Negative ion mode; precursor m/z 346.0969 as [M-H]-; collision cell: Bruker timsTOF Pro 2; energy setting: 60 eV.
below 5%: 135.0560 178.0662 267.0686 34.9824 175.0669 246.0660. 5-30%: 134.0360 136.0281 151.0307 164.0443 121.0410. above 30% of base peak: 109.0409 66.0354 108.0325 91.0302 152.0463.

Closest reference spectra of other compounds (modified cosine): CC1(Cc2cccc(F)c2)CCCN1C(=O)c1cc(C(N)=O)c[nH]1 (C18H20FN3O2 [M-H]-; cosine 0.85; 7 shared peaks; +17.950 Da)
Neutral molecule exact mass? 347.1037
Which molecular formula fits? C17H18ClN3O3
Top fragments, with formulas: 109.0409 C5H5N2O-, 91.0302 C5H3N2-, 66.0354 C4H4N-
The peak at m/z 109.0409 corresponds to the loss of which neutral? C12H12ClNO2
Structure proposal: O=C(c1cc(C(N)=O)c[nH]1)N1CC(CO)C(c2ccc(Cl)cc2)C1
